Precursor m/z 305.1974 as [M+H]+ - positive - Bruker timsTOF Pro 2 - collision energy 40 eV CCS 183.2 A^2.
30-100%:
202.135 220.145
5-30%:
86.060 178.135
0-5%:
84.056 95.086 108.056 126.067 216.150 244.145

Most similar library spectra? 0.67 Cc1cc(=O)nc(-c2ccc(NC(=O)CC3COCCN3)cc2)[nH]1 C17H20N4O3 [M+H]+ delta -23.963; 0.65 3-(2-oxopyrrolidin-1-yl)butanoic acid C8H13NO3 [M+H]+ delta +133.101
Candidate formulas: C16H24N4O2 (+0.6 ppm), C14H29N2O3P (-4.8 ppm), C12H20N10 (+9.5 ppm); 13 CHNOPSFCl formulas within 10 ppm
Proposed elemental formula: C16H24N4O2
Determine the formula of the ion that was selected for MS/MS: C16H25N4O2+
Name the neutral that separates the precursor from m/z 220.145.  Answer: C4H7NO
SMILES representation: O=C(CC1COCCN1)Nc1cc(C2CC3CCC2C3)[nH]n1
